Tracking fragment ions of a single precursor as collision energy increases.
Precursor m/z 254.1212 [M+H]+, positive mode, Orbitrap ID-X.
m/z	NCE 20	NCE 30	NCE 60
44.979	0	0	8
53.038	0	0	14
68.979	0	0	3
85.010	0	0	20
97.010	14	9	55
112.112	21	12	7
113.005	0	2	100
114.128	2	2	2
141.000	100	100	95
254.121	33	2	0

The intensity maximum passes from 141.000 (C6H5O2S+) at low energy to 113.005 (C5H5OS+) at high energy.
1. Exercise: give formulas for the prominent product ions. 141.000 C6H5O2S+, 113.005 C5H5OS+, 112.112 C7H14N+, 97.010 C5H5S+, 85.010 C4H5S+, 53.038 C4H5+
2. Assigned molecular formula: C13H19NO2S
3. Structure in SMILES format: CC1CCCC(C)N1Cc1ccc(C(=O)O)s1
